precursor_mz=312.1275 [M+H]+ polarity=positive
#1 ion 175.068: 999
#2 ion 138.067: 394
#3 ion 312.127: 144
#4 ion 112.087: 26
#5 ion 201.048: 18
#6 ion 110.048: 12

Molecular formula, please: C13H15F2N5O2
Annotated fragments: 175.068 C7H9F2N2O+, 138.067 C6H8N3O+
Can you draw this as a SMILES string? Cc1n[nH]c(C)c1NC(=O)Nc1cccc(OCC(F)F)n1
MS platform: Bruker timsTOF Pro 2
Energy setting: 20 eV
CCS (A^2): 168.8
